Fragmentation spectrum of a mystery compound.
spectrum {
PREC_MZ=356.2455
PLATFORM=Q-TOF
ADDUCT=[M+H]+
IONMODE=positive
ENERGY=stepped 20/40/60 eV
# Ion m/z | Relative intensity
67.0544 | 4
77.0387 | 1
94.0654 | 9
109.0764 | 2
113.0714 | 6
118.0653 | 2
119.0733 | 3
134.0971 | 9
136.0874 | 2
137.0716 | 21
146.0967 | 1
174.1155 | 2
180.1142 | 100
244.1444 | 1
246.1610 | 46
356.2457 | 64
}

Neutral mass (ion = [M+H]+): 356.2455 - 1.0073 = 355.2382 Da.
With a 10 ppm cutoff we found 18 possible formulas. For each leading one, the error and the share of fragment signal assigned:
C17H30FN5O2 -0.4 ppm, 77%
C18H34N3O2P -1.8 ppm, 77%
C12H31ClFN9 +2.0 ppm, 81%
C20H29N5O +2.9 ppm, 99%
C17H33N5OS -6.6 ppm, 77%
Most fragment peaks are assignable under C20H29N5O, so it is kept (+2.9 ppm, RDBE 9).
MS2 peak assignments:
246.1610 C14H20N3O+, loss of C6H10N2
180.1142 C9H14N3O+, loss of C11H16N2
137.0716 C7H9N2O+, loss of C13H21N3
134.0971 C9H12N+, loss of C11H18N4O
94.0654 C6H8N+, loss of C14H22N4O
Fragmentation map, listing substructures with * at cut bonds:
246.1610 *C(=O)NCCN1CCN(c2cccc(C)c2)CC1
180.1142 *CCNC(=O)N1CCC(C#N)CC1
137.0716 *C(=O)N1CCC(C#N)CC1
94.0654 *CCC(C#N)CC*
All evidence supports C20H29N5O with the connectivity Cc1cccc(N2CCN(CCNC(=O)N3CCC(C#N)CC3)CC2)c1.
